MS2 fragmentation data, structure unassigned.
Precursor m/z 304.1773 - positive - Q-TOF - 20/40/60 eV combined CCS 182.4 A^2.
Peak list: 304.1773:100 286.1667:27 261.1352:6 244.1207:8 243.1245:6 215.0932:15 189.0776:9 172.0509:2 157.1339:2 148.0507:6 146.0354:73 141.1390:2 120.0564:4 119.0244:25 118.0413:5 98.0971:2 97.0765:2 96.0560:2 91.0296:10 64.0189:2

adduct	[M+H]+
neutral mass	303.1695
neutral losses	H2O (water) to 286.1667
formula	C15H21N5O2
rdbe	8
smiles	CCC(O)CN1CCN(C(=O)c2ccc3nncn3c2)CC1
